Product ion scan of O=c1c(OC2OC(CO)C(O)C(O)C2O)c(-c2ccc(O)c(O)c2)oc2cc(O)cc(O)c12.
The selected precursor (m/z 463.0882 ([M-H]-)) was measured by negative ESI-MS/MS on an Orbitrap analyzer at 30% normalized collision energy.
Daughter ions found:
463.0858 9 C21H19O12-
301.0336 55 C15H9O7-
300.0256 100 C15H8O7-
178.9982 3
151.0035 3 C7H3O4-
